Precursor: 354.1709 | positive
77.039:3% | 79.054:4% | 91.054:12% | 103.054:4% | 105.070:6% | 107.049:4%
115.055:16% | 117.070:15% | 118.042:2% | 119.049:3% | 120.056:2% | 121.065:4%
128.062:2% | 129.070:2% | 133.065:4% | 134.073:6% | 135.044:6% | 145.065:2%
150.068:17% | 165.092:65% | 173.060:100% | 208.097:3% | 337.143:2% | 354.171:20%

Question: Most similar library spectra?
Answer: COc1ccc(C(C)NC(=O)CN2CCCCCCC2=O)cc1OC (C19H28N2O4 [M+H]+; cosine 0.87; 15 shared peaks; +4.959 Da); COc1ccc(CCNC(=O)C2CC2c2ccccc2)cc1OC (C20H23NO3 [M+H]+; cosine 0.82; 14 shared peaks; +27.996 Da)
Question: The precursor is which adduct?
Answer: [M+H]+
Question: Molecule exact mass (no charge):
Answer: 353.1627
Question: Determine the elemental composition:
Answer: C21H23NO4
Question: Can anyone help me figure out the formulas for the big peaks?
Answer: 173.060 C11H9O2+; 165.092 C10H13O2+; 150.068 C9H10O2+; 117.070 C9H9+; 115.055 C9H7+
Question: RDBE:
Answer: 11
Question: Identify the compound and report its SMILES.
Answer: COc1ccc(CCNC(=O)c2oc3ccc(C)cc3c2C)cc1OC
Question: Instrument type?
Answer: Bruker timsTOF Pro 2
Question: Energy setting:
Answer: stepped 20/40/60 eV
Question: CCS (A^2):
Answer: 186.3
